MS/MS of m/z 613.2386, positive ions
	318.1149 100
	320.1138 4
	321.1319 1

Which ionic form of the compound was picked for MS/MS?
[2M+Na]+
Which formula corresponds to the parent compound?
C15H21NO3S
Instrument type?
Bruker timsTOF Pro 2
Which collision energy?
20 eV
Collision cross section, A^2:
242.3
